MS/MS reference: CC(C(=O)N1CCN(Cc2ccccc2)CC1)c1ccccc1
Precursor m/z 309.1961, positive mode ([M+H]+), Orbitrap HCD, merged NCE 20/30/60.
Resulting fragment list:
{"mz_values": [56.0492, 79.0538, 85.0757, 87.0914, 91.0539, 103.0539, 105.0695, 175.1230, 177.1386, 195.1169, 202.1230, 217.1338, 266.1543, 309.1965],
 "intensity_values": [3.4, 3.5, 8.6, 9.6, 100.0, 2.6, 85.4, 3.4, 53.2, 4.6, 2.1, 2.9, 8.3, 84.4],
 "annotation": ["C3H6N+", "C6H7+", "C4H9N2+", "C4H11N2+", "C7H7+", "C8H7+", "C8H9+", "C11H15N2+", "C11H17N2+", "", "C13H16NO+", "C13H17N2O+", "C18H20NO+", "C20H25N2O+"]}
